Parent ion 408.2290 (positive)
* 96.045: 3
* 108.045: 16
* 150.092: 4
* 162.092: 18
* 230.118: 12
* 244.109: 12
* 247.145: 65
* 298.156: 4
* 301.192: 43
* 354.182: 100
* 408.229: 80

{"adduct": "[M+H]+", "neutral_mass": "407.2209", "formula": "C24H29N3O3", "fragments": "354.182 C20H24N3O3+; 247.145 C14H19N2O2+; 230.118 C14H16NO2+; 162.092 C10H12NO+; 108.045 C6H6NO+", "smiles": "O=C(NCc1ccc(OCC2CC2)nc1)c1cccc(NC(=O)C2CCCCC2)c1", "instrument": "Bruker timsTOF Pro 2", "collision_energy": "20 eV", "ccs": "205.7"}
